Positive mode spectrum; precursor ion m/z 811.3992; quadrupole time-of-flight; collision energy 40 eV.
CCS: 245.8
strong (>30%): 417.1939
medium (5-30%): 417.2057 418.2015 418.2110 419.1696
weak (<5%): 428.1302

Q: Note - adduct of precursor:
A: [2M+Na]+
Q: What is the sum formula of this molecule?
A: C24H27FN2O2
Q: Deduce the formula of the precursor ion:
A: C48H54F2N4NaO4+
Q: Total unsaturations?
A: 12
